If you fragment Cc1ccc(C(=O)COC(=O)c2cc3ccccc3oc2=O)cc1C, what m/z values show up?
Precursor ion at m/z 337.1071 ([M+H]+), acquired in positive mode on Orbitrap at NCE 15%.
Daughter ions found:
peak	m/z	интенсивность	отнесение
1	191.0334	1000	C10H7O4+
2	337.1065	221	C20H17O5+
3	147.0800	118	C10H11O+
4	173.0233	71	C10H5O3+
5	119.0851	40	C9H11+
